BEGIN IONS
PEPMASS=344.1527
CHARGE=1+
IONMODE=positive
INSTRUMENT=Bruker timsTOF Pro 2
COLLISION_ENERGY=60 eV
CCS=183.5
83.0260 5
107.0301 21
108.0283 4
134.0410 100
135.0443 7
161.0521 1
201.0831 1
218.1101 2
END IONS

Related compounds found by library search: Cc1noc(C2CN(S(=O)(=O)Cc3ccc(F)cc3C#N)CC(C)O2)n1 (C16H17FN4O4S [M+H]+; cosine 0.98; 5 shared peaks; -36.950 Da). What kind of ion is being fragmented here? [M+H]+. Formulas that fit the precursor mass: C9H25N7O3S2 (-1.8 ppm), C17H18FN5O2 (+2.8 ppm), C22H18FN3 (-8.9 ppm); 50 CHNOPSFCl formulas within 10 ppm. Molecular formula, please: C17H18FN5O2. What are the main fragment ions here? 134.0410 C8H5FN+; 107.0301 C7H4F+. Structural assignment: CC(=O)NC1(c2nc(C)no2)CCN(Cc2cc(C#N)ccc2F)C1.
